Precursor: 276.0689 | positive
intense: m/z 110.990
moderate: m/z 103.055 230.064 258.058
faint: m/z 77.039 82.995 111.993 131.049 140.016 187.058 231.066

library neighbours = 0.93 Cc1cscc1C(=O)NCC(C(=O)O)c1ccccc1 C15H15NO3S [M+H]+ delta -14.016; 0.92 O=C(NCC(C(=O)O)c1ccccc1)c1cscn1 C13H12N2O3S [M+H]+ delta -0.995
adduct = [M+H]+
formula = C14H13NO3S
fragments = 258.058 C14H12NO2S+, 230.064 C13H12NOS+, 140.016 C6H6NOS+, 110.990 C5H3OS+, 103.055 C8H7+, 82.995 C4H3S+
smiles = O=C(NCC(C(=O)O)c1ccccc1)c1cccs1
instrument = Bruker timsTOF Pro 2
collision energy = stepped 20/40/60 eV
ccs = 230.3
